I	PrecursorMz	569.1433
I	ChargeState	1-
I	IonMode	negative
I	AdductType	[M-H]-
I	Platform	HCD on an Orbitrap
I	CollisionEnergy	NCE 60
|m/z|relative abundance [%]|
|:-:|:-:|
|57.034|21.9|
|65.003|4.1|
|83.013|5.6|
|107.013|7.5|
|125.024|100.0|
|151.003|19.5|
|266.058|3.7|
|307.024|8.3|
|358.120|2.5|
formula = C32H26O10
groups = ketone; phenol; methoxy; benzene ring
smiles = COc1ccc(C2Oc3cc(O)cc(O)c3C(=O)C2C2C(=O)c3c(O)cc(O)cc3OC2c2ccc(OC)cc2)cc1
name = (-)-CHAMAEJASMENIN B
reported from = Stellera chamaejasme, Wikstroemia sikokiana, among others
